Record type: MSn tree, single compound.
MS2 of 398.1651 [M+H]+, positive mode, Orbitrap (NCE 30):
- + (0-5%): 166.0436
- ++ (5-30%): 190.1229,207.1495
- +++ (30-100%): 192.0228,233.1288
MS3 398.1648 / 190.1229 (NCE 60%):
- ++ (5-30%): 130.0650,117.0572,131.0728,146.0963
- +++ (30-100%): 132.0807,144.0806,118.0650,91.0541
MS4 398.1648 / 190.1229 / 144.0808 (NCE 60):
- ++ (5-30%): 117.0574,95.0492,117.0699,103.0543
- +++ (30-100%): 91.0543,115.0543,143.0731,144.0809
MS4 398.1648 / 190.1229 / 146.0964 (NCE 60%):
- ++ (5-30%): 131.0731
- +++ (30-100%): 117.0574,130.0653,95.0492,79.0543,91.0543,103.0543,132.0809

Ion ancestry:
C20H24N5O2S+, minus C8H8N4OS gives C12H16NO+, minus C2H6O gives C10H10N+
C20H24N5O2S+, minus C8H8N4OS gives C12H16NO+, minus C2H4O gives C10H12N+
Q: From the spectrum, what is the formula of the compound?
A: C20H23N5O2S
Q: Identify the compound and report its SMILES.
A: CNc1c(C(=O)NCCc2ccccc2N2CCOCC2)sc2nccnc12
